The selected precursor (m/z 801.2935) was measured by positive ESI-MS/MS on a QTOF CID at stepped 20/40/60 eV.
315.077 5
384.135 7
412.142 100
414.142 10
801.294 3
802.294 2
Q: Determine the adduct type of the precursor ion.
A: [2M+Na]+
Q: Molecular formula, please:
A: C18H23N5O3S
Q: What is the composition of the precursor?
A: C36H46N10NaO6S2+
Q: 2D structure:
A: Cc1c(C(=O)N2CCCC2)nnn1-c1cccc2c1CCN(S(C)(=O)=O)C2
